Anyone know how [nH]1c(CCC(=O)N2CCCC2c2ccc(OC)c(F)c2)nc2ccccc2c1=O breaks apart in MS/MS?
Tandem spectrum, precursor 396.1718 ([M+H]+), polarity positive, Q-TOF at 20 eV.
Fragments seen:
# mass  INTENSITY
201.066  100
196.113  74
396.172  62
179.087  12
